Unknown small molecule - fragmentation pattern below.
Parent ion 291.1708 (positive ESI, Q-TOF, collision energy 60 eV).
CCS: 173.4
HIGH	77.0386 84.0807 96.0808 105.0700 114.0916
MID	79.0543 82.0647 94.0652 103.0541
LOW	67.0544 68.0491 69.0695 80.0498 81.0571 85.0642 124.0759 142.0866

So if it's [M+H]+, the molecule itself is 291.1708 - 1.0073 = 290.1635 Da.
The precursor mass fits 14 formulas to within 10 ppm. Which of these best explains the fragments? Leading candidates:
C9H22N8OS -0.7 ppm, 90%
C16H22N2O3 +1.7 ppm, 96%
C10H23N6O2P +5.2 ppm, 91%
C14H19FN6 -6.9 ppm, 82%
C9H19FN8O2 +7.0 ppm, 91%
C16H22N2O3 is favoured by the fragmentation data (+1.7 ppm; RDBE 7).
Subformula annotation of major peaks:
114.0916 C6H12NO+, loss of C10H11NO2
105.0700 C8H9+, loss of C8H14N2O3
103.0541 C8H7+, loss of C8H16N2O3
96.0808 C6H10N+, loss of C10H13NO3
94.0652 C6H8N+, loss of C10H15NO3
84.0807 C5H10N+, loss of C11H13NO3
82.0647 C5H8N+, loss of C11H15NO3
79.0543 C6H7+, loss of C10H16N2O3
77.0386 C6H5+, loss of C10H18N2O3; phenyl
Annotation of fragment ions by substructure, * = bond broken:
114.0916 *C(=O)C1(C)CCCN1*
105.0700 *Cc1ccccc1C
103.0541 *Cc1ccccc1C
96.0808 *CN1CCCC1(*)C
Best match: Cc1ccccc1CNC(=O)CN1CCCC1(C)C(=O)O [C16H22N2O3]
